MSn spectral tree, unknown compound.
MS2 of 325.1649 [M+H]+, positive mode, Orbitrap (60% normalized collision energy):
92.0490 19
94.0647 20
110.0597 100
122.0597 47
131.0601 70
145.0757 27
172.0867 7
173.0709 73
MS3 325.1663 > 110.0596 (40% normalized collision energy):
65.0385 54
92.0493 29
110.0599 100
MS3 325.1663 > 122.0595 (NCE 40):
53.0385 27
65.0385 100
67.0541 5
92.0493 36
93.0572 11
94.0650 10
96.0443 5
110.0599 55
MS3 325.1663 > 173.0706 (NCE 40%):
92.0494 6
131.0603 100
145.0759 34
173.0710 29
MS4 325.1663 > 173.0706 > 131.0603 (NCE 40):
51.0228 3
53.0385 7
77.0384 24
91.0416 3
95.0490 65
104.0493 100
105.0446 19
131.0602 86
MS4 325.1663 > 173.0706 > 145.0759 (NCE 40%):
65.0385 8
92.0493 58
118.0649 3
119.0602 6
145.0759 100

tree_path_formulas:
C18H21N4O2+ -(C12H13N3O)-> C6H8NO+
C18H21N4O2+ -(C11H13N3O)-> C7H8NO+
C18H21N4O2+ -(C8H12N2O)-> C10H9N2O+ -(C2H2O)-> C8H7N2+
C18H21N4O2+ -(C8H12N2O)-> C10H9N2O+ -(CO)-> C9H9N2+
formula: C18H20N4O2
name: 3-(1H-1,3-BENZODIAZOL-2-YL)-N-[(2-METHOXYPYRIDIN-3-YL)METHYL]-N-METHYLPROPANAMIDE
smiles: COc1ncccc1CN(C)C(=O)CCc1nc2ccccc2[nH]1
